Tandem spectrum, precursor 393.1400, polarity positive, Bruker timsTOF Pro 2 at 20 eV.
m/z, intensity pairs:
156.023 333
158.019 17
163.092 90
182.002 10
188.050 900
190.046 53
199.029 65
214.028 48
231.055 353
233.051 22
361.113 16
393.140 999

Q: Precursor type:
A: [M+H]+
Q: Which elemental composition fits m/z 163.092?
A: C11H12F+
Q: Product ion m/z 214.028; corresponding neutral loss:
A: C11H14FN
Q: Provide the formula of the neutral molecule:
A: C18H21FN4O3S
Q: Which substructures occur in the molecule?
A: ester, methoxy, urea, benzene ring, aryl fluoride
Q: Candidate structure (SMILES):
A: COC(=O)CCc1nnc(NC(=O)NC2(c3ccc(F)cc3)CCCC2)s1
